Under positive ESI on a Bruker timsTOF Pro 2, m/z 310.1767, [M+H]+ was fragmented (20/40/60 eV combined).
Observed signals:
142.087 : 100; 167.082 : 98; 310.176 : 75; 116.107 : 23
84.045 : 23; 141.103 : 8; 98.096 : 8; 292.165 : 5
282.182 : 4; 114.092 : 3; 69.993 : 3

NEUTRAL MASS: 309.1689
PRECURSOR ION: C15H24N3O4+
FRAGMENTS: 292.165 C15H22N3O3+; 282.182 C14H24N3O3+; 167.082 C8H11N2O2+; 142.087 C7H12NO2+; 141.103 C7H13N2O+; 116.107 C6H14NO+; 98.096 C6H12N+; 84.045 C4H6NO+
NEUTRAL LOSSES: H2O (water) to 292.165, CO (carbon monoxide) to 282.182
FORMULA: C15H23N3O4
RDBE: 6
GROUPS: amide, morpholine
SMILES: CC1CN(C(=O)C(=O)Nc2cc(C(C)(C)C)on2)CC(C)O1
